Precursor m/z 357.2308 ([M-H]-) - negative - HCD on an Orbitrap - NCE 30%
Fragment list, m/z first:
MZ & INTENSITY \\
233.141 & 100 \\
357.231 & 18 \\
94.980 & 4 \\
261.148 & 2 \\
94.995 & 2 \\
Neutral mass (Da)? 358.2369
Formula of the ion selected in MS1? C20H29N4O2-
Give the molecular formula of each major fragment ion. 233.141 C12H17N4O-
How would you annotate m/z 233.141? C12H17N4O-
Loss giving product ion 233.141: C8H12O
Which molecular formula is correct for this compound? C20H30N4O2
Double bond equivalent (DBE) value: 8
Contained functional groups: amide; pyridine; pyrrolidine
SMILES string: C1CCC(CC(=O)NC(C)C(=O)NC2CCN(c3ccccn3)C2)CC1
